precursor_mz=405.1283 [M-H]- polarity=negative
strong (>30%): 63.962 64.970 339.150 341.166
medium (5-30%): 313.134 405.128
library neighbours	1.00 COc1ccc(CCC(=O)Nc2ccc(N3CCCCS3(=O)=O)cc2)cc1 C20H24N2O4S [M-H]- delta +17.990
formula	C23H22N2O3S
precursor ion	C23H21N2O3S-
fragments	341.166 C23H21N2O-; 339.150 C23H19N2O-; 313.134 C21H17N2O-; 64.970 HO2S-; 63.962 O2S-
neutral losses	O2S (sulfur dioxide) to 341.166
smiles	O=C(Nc1ccc(N2CCCCS2(=O)=O)cc1)c1ccc(-c2ccccc2)cc1
instrument	Orbitrap ID-X
collision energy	NCE 30%
